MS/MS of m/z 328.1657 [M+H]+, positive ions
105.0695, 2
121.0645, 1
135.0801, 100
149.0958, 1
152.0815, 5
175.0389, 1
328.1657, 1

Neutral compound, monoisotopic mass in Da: 327.1583. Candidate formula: C18H21N3O3. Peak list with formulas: 152.0815 C7H10N3O+; 135.0801 C9H11O+. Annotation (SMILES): CCCc1nc(-c2noc(CC(C)c3ccccc3OC)n2)co1. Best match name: 5-[2-(2-methoxyphenyl)propyl]-3-(2-propyl-1,3-oxazol-4-yl)-1,2,4-oxadiazole. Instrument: Orbitrap ID-X. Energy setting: 30% (normalized).
